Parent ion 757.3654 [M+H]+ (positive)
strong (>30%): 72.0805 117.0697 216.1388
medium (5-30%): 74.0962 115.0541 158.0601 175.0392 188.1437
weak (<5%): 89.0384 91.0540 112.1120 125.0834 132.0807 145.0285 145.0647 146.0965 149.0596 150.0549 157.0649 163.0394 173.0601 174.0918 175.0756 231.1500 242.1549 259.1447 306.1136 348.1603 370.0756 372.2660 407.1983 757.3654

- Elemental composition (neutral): C42H52N4O7S
- MS2 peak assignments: 216.1388 C14H18NO+, 175.0392 C10H7O3+, 117.0697 C9H9+, 74.0962 C4H12N+, 72.0805 C4H10N+
- Which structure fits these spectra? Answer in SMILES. c12ccc(OC)cc1ccc(S(=O)(=O)NC(CC(=O)NC(Cc1ccc(CN3C(C)CCCC3C)cc1)C(=O)N(C)C(C)C)c1ccc3c(c1)OCO3)c2
- MS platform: Orbitrap ID-X
- CE: merged NCE 20/30/60
